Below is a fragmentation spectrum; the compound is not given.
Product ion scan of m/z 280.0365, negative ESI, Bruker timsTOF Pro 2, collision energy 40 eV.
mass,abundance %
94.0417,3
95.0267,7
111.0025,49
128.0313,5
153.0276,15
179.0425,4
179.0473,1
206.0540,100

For [M-H]- the neutral molecule weighs 280.0365 + 1.0073 = 281.0438.
Formula: C12H9F2N3OS, +1.2 ppm, RDBE 9 (one of 39 candidates at 10 ppm).
Candidate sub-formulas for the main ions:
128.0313 C6H4F2N-, loss of C6H4N2OS
111.0025 C4H3N2S-, loss of C8H5F2NO
Fragments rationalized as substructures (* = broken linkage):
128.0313 *Nc1ccc(F)c(F)c1
111.0025 *Sc1ncccn1
This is N-(3,4-difluorophenyl)-2-(pyrimidin-2-ylsulfanyl)acetamide (C12H9F2N3OS): O=C(CSc1ncccn1)Nc1ccc(F)c(F)c1
